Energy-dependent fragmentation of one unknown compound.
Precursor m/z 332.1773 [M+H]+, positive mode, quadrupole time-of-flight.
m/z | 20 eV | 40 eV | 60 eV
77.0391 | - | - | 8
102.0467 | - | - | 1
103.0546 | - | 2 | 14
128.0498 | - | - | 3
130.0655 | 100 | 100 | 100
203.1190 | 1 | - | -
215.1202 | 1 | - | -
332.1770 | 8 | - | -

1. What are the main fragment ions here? 130.0655 C9H8N+
2. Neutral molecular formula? C18H22FN3O2
3. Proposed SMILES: O=C(C1CC(F)CN1Cc1cccc2cc[nH]c12)N1CCOCC1
